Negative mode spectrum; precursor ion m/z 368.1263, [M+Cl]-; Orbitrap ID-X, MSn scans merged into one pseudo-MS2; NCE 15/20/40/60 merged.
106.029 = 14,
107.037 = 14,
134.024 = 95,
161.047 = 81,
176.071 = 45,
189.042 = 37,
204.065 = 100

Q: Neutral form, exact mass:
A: 333.1576
Q: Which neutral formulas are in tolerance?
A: C18H23NO5 (-2.2 ppm), C9H25FN5O5P (-2.5 ppm), C9H25F2N7S2 (-3.6 ppm), C11H23N7O3S (-4.2 ppm); 17 CHNOPSFCl formulas within 5 ppm
Q: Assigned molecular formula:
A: C18H23NO5
Q: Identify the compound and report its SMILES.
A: COc1ccc(NC(=O)C2CC(=O)OC23CCOC(C)(C)C3)cc1
